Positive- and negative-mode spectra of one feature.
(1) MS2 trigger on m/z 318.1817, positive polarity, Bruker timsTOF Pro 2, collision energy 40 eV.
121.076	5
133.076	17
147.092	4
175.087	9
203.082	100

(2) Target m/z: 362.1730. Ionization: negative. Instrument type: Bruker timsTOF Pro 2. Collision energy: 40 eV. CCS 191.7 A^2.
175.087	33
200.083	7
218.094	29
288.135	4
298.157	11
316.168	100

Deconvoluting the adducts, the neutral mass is 317.1744 from 318.1817 as [M+H]+; 317.1748 from 362.1730 as [M+HCOO]-.
Q: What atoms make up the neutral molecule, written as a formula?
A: C17H23N3O3
Q: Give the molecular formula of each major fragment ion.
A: from the [M+H]+ precursor, 203.082 C11H11N2O2+; 175.087 C10H11N2O+; 147.092 C9H11N2+; 133.076 C8H9N2+; 121.076 C7H9N2+
Q: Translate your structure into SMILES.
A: CN1CCC(=O)Nc2cc(C(=O)NCC3CCCC3O)ccc21
Q: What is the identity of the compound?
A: N-{[(1S,2R)-2-hydroxycyclopentyl]methyl}-1-methyl-4-oxo-2,3,4,5-tetrahydro-1H-1,5-benzodiazepine-7-carboxamide
